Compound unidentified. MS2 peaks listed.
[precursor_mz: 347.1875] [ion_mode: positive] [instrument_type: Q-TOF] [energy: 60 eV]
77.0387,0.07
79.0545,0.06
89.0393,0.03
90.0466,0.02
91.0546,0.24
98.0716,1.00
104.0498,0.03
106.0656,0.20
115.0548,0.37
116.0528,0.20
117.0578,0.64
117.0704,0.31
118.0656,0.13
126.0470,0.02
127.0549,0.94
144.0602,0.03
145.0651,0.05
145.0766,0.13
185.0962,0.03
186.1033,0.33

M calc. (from [M+H]+): 347.1875 - 1.0073 = 346.1802 Da
Mass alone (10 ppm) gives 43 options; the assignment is C21H22N4O, error +2.5 ppm, RDBE 13.
Main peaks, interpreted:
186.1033 C11H12N3+, loss of C10H11NO
127.0549 C10H7+, loss of C11H16N4O
118.0656 C8H8N+, loss of C13H15N3O
117.0704 C9H9+, loss of C12H14N4O
117.0578 C8H7N+, loss of C13H16N3O
115.0548 C9H7+, loss of C12H16N4O
106.0656 C7H8N+, loss of C14H15N3O
98.0716 C4H8N3+, loss of C17H15NO
91.0546 C7H7+, loss of C14H16N4O; benzyl/tropylium
Give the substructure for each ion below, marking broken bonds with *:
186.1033 *C(c1ccccc1)c1nnc(C)n1C
117.0704 *C1CC1c1ccccc1
115.0548 *C1CC1c1ccccc1
106.0656 *NC(*)c1ccccc1
The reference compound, Cc1nnc(C(NC(=O)C2CC2c2ccccc2)c2ccccc2)n1C, has the formula C21H22N4O.
